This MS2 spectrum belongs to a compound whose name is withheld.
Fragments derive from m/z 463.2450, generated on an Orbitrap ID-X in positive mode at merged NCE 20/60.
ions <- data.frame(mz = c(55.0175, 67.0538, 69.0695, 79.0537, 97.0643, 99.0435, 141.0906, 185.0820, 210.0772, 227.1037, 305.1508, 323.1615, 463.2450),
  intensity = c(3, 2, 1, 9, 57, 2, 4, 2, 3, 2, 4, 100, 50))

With [M+H]+ as the ion type, we get M = 463.2450 - 1.0073 = 462.2377.
Taking C25H30N6O3 from the 83 candidates at 5 ppm (-0.5 ppm error, RDBE 14).
My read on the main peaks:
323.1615 C17H19N6O+, loss of C8H12O2
305.1508 C17H17N6+, loss of C8H14O3
141.0906 C8H13O2+, loss of C17H18N6O
97.0643 C6H9O+, loss of C19H22N6O2
79.0537 C6H7+, loss of C19H24N6O3
Annotated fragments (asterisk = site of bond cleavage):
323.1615 *n1ncc2c(N3CC4CCC(C3)O4)nc(-c3ccc(N)cc3)nc21
141.0906 *C1CCC2(CC1)OCCO2
97.0643 *CC1CCC(C*)O1
79.0537 *c1ccc(*)cc1
In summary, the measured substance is C1CC(n2ncc3c(N4CC5CCC(C4)O5)nc(-c4ccc(N)cc4)nc32)CCC12OCCO2, of composition C25H30N6O3.
